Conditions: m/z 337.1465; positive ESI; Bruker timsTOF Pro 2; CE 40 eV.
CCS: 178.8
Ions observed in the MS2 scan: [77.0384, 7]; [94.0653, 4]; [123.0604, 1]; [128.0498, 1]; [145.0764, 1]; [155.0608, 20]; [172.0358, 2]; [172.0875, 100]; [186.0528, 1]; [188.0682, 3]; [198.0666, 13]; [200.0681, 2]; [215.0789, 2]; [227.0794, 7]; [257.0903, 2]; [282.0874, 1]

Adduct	[M+H]+
Precursor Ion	C19H18FN4O+
Diagnostic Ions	77.0384 = phenyl
Formula	C19H17FN4O
Rdbe	13
Smiles	c1ccccc1-c1ccc(NC(=O)NCCc2ccc(F)cc2)nn1
Name	3-[2-(4-fluorophenyl)ethyl]-1-(6-phenylpyridazin-3-yl)urea
